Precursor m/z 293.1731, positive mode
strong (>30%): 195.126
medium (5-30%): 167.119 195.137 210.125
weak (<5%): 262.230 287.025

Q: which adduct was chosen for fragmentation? [M+H]+
Computed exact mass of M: 292.1648
Determine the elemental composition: C13H20N6O2
Moieties: methoxy; tertiary amine; pyrrolidine
Output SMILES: CCc1nc(CN2CC(OC)CC2c2nc(C)n[nH]2)no1
Which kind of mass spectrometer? Bruker timsTOF Pro 2
Energy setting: 20 eV
